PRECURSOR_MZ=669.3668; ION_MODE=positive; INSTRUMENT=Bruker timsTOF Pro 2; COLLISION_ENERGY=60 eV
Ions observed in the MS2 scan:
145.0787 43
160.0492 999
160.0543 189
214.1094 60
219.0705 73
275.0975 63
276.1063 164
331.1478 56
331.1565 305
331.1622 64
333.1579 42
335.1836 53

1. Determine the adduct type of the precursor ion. [2M+H]+
2. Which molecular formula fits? C20H22N4O
3. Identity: 2-methyl-4-(2-methylphenyl)-1-{2-methylpyrazolo[1,5-a]pyrimidine-3-carbonyl}pyrrolidine
4. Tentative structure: Cc1ccccc1C1CC(C)N(C(=O)c2c(C)nn3cccnc23)C1
